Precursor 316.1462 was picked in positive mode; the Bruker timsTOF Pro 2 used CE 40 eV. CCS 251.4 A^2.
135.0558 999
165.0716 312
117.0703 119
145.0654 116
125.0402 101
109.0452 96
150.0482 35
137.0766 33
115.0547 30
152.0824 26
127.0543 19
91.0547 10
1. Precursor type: [M+H]+
2. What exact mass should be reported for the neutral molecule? 315.1383
3. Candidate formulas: C10H18FN9S (-0.2 ppm), C17H18FN3O2 (+2.0 ppm), C9H25N5O3S2 (-3.0 ppm), C15H23FNO3P (-3.3 ppm), C10H23FN3O5P (+9.5 ppm); 34 CHNOPSFCl formulas within 10 ppm
4. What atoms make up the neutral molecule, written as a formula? C17H18FN3O2
5. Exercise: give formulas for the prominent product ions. 165.0716 C10H10FO+, 137.0766 C9H10F+, 135.0558 C7H7N2O+, 125.0402 C7H6FO+, 117.0703 C9H9+, 115.0547 C9H7+, 109.0452 C7H6F+
6. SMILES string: O=C(NC1CCCOc2c(F)cccc21)c1cc2n(n1)CCC2
